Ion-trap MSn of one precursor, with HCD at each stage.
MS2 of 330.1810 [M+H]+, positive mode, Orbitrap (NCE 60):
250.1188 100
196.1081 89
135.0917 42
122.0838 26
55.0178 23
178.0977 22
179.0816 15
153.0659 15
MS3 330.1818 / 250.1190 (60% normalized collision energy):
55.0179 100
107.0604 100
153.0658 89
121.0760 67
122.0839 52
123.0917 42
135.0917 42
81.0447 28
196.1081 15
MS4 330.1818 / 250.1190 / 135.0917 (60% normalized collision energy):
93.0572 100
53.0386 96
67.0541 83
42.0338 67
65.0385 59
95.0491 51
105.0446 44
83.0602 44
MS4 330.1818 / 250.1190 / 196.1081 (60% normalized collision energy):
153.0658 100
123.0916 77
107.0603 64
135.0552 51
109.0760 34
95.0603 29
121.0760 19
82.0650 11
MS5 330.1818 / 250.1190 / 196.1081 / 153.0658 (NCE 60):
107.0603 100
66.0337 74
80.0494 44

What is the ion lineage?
C18H24N3O3+, minus C6H8 gives C12H16N3O3+, minus C4H5NO3 gives C8H11N2+
C18H24N3O3+, minus C6H8 gives C12H16N3O3+, minus C3H2O gives C9H14N3O2+, minus C2H5N gives C7H9N2O2+
formula: C18H23N3O3
smiles: Cn1cncc1C1CN(C(=O)C2CC3C=CC2CC3)CC1C(=O)O
